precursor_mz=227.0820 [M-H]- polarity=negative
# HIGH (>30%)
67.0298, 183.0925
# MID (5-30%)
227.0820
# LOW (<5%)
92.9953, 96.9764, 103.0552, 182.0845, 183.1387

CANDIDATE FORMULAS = C10H16ClF3 (+0.1 ppm), C8H13ClN6 (+1.1 ppm), C13H12N2O2 (-2.6 ppm), C6H9FN8O (+4.1 ppm); 6 CHNOPSFCl formulas within 5 ppm
FORMULA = C13H12N2O2
NEUTRAL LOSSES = CO2 (carbon dioxide) to 183.0925
RDBE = 9
CLASS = Phenylpropanoids and polyketides > Cinnamic acids and derivatives > Cinnamic acids
SMILES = c1(C=CC(=O)O)ccc(Cn2ccnc2)cc1
NAME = ozagrel
INSTRUMENT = Orbitrap ID-X, MSn scans merged into one pseudo-MS2
COLLISION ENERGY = merged NCE 20/30/40/60
